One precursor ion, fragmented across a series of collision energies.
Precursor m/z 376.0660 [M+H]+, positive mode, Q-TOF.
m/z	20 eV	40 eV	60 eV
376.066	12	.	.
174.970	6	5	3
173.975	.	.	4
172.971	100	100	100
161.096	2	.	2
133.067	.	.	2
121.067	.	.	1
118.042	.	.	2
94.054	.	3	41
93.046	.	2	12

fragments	172.971 C5H6BrN2+, 94.054 C5H6N2+, 93.046 C5H5N2+
formula	C17H18BrN3O2
smiles	COc1cccc(C2(NC(=O)Nc3ccncc3Br)CCC2)c1
name	1-(3-bromopyridin-4-yl)-3-[1-(3-methoxyphenyl)cyclobutyl]urea
